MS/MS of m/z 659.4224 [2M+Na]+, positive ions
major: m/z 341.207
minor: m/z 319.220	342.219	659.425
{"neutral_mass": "318.2168", "formula": "C16H26N6O", "fragments": "341.207 C16H26N6NaO+", "instrument": "Bruker timsTOF Pro 2", "collision_energy": "20 eV", "ccs": "249.2"}
